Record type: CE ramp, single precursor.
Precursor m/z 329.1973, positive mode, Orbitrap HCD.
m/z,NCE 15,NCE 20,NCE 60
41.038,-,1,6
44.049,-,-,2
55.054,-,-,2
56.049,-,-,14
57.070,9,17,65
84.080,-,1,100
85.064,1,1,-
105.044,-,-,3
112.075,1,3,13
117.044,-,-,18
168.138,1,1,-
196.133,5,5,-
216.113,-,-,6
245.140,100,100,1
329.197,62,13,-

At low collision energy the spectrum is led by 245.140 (C13H17N4O+); at high energy, 84.080 (C5H10N+) takes over.
{"adduct": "[M+H]+", "formula": "C18H24N4O2", "smiles": "CCC(C)C(=O)N1CCCC(C(=O)NCc2ccnc(C#N)c2)C1"}
